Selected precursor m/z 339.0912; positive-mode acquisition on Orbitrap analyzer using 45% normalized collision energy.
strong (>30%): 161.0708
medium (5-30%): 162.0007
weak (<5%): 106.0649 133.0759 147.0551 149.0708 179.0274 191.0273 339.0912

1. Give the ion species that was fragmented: [M+H]+
2. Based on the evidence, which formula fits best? C17H14N4O2S
3. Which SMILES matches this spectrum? c1cc(-c2ccc(CNC(=O)c3ccc4ncsc4c3)o2)n(C)n1
